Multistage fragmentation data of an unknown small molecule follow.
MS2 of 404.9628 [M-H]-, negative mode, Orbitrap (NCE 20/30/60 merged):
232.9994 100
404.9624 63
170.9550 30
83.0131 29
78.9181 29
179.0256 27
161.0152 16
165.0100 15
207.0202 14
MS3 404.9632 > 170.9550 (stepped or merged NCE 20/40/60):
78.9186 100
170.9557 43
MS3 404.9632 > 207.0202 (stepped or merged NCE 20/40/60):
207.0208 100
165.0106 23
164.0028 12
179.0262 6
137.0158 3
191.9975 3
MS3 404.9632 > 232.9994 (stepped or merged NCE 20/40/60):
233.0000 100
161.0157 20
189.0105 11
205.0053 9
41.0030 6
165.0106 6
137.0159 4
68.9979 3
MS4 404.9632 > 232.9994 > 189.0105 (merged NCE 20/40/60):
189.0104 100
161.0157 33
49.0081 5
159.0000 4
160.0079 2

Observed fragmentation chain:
C17H11BrClN2O3- -(C12H7ClO3)-> C5H4BrN2-
C17H11BrClN2O3- -(C5H5BrN2)-> C12H6ClO3- -(CO2)-> C11H6ClO-
What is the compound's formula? C17H12BrClN2O3. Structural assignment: CC(=O)C1=C(O)C(=O)N(c2ccc(Br)cn2)C1c1ccc(Cl)cc1.
